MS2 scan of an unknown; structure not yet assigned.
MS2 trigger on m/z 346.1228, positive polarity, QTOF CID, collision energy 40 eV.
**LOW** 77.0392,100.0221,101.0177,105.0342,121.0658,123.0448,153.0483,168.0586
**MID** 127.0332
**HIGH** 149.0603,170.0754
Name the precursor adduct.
[M+H]+
Give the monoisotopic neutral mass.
345.1147
Best-matching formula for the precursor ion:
C17H20N3O3S+
What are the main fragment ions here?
170.0754 C7H12N3S+, 149.0603 C9H9O2+, 127.0332 C5H7N2S+
Which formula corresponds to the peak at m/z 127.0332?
C5H7N2S+
Which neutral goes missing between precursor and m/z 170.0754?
C10H8O3
Which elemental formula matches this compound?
C17H19N3O3S
What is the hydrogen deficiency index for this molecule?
10
Which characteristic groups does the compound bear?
amide, aniline nitrogen, benzene ring, piperazine, thiazole
Predicted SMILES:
O=C(Cc1ccc2c(c1)OCCO2)N1CCN(c2nccs2)CC1
Name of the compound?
2-(2,3-dihydro-1,4-benzodioxin-6-yl)-1-[4-(1,3-thiazol-2-yl)piperazin-1-yl]ethan-1-one
